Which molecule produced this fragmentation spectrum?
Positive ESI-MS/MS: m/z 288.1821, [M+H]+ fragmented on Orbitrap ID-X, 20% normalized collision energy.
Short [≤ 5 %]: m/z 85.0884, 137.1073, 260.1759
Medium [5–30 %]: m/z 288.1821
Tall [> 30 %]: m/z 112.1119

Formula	C15H21N5O
Rdbe	8
Smiles	OCc1cccc(-c2cn(CCN3CCCCC3)nn2)n1
